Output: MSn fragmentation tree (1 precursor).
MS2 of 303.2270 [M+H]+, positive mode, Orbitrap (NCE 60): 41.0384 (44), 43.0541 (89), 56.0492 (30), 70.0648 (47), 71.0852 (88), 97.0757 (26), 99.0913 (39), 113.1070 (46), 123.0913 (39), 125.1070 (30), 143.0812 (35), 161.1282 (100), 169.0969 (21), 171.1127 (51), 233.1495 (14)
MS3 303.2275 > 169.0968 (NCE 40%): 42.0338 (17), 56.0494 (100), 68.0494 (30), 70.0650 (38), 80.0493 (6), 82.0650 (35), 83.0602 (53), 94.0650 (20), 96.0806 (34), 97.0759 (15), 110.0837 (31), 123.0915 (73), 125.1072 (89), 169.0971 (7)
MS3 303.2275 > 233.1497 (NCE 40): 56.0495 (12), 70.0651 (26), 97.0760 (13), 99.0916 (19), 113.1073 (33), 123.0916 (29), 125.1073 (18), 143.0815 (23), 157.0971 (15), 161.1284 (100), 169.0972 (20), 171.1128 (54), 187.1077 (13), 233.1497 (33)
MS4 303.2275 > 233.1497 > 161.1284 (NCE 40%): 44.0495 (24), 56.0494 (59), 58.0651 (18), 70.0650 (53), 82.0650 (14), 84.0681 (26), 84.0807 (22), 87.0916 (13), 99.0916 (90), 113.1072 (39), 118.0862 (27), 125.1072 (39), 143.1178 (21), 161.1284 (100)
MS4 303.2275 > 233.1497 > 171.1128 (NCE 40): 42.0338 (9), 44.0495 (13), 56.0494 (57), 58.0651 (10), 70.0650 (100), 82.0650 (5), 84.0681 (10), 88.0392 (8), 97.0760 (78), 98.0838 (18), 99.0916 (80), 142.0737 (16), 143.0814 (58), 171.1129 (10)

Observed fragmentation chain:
C15H31N2O4+ -(C7H18O2)-> C8H13N2O2+
C15H31N2O4+ -(C5H10)-> C10H21N2O4+ -(C3H4O2)-> C7H17N2O2+
C15H31N2O4+ -(C5H10)-> C10H21N2O4+ -(C2H6O2)-> C8H15N2O2+
FORMULA: C15H30N2O4
SMILES: N1(C(=O)OCC)CCN(CC(O)COC(C)(C)CC)CC1
